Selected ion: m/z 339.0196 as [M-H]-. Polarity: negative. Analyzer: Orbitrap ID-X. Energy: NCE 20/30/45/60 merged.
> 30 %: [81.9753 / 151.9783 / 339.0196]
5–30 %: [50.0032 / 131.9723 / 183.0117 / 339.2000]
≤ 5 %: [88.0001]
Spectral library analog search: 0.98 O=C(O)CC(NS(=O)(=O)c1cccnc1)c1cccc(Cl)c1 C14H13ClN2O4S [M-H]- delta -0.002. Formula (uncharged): C10H11F3N4O2S2. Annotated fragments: 151.9783 C4HF3NS-, 131.9723 C4F2NS-, 81.9753 C3NS-. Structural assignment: Cc1cnn(C)c1S(=O)(=O)NCc1nc(C(F)(F)F)cs1.
